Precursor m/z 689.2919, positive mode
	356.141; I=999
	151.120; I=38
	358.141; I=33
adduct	[2M+Na]+
formula	C17H23N3O2S
instrument	Bruker timsTOF Pro 2
collision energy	60 eV
ccs	264.1
